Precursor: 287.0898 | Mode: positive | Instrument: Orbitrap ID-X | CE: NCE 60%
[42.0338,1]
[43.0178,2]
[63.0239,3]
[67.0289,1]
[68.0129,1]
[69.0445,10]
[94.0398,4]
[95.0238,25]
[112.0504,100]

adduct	[M+H]+
neutral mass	286.0826
formula	C9H11FN6O4
precursor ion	C9H12FN6O4+
fragments	112.0504 C4H6N3O+, 95.0238 C4H3N2O+, 69.0445 C3H5N2+
smiles	[N-]=[N+]=NC1(CO)OC(n2ccc(N)nc2=O)C(F)C1O
name	Azvudine
